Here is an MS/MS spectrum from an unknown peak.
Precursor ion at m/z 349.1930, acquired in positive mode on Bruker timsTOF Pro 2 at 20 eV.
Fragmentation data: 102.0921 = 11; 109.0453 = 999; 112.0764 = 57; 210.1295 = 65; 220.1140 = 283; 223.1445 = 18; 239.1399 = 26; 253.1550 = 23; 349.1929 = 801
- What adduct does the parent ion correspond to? [M+H]+
- Which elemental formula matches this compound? C19H25FN2O3
- Name: (4S,6S)-6-{4-[(4-fluorophenyl)methoxy]piperidine-1-carbonyl}-4-methylpiperidin-2-one
- Give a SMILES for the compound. CC1CC(=O)NC(C(=O)N2CCC(OCc3ccc(F)cc3)CC2)C1
